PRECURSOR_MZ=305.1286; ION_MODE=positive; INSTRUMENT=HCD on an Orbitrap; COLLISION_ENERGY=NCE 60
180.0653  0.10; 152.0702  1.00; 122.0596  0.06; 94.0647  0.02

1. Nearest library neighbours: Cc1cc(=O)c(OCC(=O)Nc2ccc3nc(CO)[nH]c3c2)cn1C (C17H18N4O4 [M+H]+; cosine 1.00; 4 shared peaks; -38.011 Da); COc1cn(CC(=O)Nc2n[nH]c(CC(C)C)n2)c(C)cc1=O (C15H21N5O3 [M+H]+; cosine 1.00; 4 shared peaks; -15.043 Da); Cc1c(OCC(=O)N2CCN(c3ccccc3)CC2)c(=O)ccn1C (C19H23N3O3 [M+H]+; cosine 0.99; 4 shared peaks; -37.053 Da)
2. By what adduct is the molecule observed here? [M+H]+
3. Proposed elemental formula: C16H17FN2O3
4. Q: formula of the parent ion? C16H18FN2O3+
5. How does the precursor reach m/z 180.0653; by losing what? C7H8FN
6. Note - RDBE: 9
7. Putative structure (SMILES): c1(OCC(=O)NCc2ccccc2F)c(C)n(C)ccc1=O
